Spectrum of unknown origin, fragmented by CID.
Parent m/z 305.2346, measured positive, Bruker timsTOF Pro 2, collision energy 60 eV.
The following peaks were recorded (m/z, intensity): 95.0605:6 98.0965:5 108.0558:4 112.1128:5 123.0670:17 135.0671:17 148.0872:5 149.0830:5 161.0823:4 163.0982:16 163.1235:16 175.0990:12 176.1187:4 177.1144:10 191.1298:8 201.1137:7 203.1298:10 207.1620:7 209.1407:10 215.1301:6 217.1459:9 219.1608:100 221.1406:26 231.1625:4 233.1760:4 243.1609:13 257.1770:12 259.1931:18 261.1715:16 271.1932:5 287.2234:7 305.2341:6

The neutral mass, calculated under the [M+H]+ assumption, is 305.2346 - 1.0073 = 304.2273 Da.
How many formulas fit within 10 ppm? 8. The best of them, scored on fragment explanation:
C15H33N2O2P -2.1 ppm, 74%
C17H28N4O +3.3 ppm, 89%
C10H25FN10 +8.4 ppm, 67%
Since C17H28N4O explains more fragment intensity than any rival, it was chosen (+3.3 ppm, RDBE 6).
How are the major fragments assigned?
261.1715 C14H21N4O+, loss of C3H8
259.1931 C15H23N4+, loss of C2H6O
243.1609 C14H19N4+, loss of C3H10O
221.1406 C11H17N4O+, loss of C6H12
219.1608 C12H19N4+, loss of C5H10O
175.0990 C9H11N4+, loss of C8H18O
163.0982 C8H11N4+, loss of C9H18O
135.0671 C6H7N4+, loss of C11H22O
123.0670 C5H7N4+, loss of C12H22O
Product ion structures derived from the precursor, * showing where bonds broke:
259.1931 *C1CCN(c2cc(N3CC(C)CC(C)C3)ncn2)C1
It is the C17H28N4O compound drawn as n1cnc(N2CCC(C(C)O)C2)cc1N1CC(C)CC(C)C1.
